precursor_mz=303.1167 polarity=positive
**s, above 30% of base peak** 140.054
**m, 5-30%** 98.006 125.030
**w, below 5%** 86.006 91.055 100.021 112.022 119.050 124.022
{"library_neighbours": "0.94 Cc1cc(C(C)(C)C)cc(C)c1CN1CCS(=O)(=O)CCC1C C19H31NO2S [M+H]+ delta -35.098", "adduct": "[M+H]+", "neutral_mass": "302.1089", "candidate_formulas": "C9H18N8S2 (-0.5 ppm), C16H18N2O2S (+1.7 ppm), C13H16F2N2O4 (+5.3 ppm), C11H18F4N2OS (+6.0 ppm), C8H23ClN6S2 (-6.6 ppm); 49 CHNOPSFCl formulas within 10 ppm", "formula": "C16H18N2O2S", "fragments": "140.054 C7H10NS+, 125.030 C6H7NS+, 112.022 C5H6NS+", "groups": "amide, benzene ring, thiazole", "smiles": "CCC(C)(NC(=O)C1Cc2ccccc2O1)c1nccs1", "instrument": "Bruker timsTOF Pro 2", "collision_energy": "40 eV", "ccs": "167.8"}
